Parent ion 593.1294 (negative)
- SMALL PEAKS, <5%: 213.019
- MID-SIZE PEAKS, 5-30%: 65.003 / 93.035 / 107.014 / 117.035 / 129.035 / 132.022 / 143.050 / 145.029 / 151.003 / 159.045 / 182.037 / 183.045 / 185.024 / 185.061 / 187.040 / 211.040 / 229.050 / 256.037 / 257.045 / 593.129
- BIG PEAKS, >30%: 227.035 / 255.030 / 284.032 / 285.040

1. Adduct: [M-H]-
2. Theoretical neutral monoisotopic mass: 594.1373
3. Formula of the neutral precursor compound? C30H26O13
4. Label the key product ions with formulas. 285.040 C15H9O6-; 284.032 C15H8O6-; 255.030 C14H7O5-; 229.050 C13H9O4-; 227.035 C13H7O4-
5. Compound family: Flavonoid glycosides
6. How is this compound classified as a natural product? Shikimates and Phenylpropanoids / Flavonoids
7. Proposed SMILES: O=C(C=Cc1ccc(O)cc1)OCC1OC(Oc2c(-c3ccc(O)cc3)oc3cc(O)cc(O)c3c2=O)C(O)C(O)C1O
8. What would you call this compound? Tiliroside
9. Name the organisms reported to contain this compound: Quercus ilex, Phlomoides spectabilis and others
10. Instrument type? Orbitrap ID-X, MSn scans merged into one pseudo-MS2
11. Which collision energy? merged NCE 20/40/45/60
